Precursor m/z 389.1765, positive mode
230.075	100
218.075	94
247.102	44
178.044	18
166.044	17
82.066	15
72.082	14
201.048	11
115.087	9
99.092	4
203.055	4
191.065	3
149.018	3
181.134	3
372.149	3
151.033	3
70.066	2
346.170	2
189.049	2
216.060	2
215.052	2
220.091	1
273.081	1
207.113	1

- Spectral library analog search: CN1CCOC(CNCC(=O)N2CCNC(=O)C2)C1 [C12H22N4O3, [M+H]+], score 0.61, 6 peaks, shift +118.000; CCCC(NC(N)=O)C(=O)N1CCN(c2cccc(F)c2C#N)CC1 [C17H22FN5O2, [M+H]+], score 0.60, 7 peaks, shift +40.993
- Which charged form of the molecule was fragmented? [M+H]+
- Possible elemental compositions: C15H22F6N4O (-1.4 ppm), C18H24N6O2S (+2.8 ppm), C25H24O4 (+4.5 ppm); 102 CHNOPSFCl formulas within 10 ppm
- Top-ranked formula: C18H24N6O2S
- Major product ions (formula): 247.102 C12H15N4S+, 230.075 C12H12N3S+, 218.075 C11H12N3S+, 178.044 C8H8N3S+, 166.044 C7H8N3S+
- Neutral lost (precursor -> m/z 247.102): C6H10N2O2
- Molecular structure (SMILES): CCCC(NC(N)=O)C(=O)N1CC2C(C1)C2Nc1ncnc2scc(C)c12
- Instrument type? Bruker timsTOF Pro 2
- CE: 40 eV
- CCS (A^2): 194.0
